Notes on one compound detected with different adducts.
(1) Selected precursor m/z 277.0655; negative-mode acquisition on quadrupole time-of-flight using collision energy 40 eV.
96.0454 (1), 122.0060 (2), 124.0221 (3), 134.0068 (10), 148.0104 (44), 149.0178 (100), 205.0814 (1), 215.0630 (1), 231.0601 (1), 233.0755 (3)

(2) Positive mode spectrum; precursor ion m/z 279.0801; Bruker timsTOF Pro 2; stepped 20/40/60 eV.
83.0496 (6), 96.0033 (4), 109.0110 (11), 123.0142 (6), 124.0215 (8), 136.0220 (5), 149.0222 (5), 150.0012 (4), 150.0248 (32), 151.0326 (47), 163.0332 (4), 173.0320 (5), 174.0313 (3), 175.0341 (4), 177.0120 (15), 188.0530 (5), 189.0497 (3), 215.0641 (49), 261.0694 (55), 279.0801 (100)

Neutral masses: 278.0728 from 277.0655 as [M-H]-, 278.0728 from 279.0801 as [M+H]+.
What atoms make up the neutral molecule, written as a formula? C13H14N2O3S. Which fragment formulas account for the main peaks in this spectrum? from the [M-H]- precursor, 233.0755 C12H13N2OS-; 149.0178 C7H5N2S-; 148.0104 C7H4N2S-; 134.0068 C7H4NS-. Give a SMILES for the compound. O=C(O)C1CC(O)C(Nc2nc3ccccc3s2)C1.
